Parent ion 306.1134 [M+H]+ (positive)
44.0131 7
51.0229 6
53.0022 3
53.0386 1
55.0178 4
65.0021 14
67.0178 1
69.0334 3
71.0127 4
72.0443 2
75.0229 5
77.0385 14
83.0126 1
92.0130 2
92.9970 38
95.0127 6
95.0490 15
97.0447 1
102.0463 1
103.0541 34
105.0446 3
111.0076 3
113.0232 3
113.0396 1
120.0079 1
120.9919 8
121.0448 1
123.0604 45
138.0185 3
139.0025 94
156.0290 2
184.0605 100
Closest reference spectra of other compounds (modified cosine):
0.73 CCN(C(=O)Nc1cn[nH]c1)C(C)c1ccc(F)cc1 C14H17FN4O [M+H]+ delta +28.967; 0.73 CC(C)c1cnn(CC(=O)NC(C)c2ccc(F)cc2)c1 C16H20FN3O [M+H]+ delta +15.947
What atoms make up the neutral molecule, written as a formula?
C16H16FNO4
Ion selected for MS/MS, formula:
C16H17FNO4+
Any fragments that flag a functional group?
77.0385 = phenyl
SMILES:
CCN(C(=O)c1cc(C(=O)O)co1)C(C)c1ccc(F)cc1
MS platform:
Orbitrap ID-X, MSn scans merged into one pseudo-MS2
Energy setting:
merged NCE 15/20/40/60
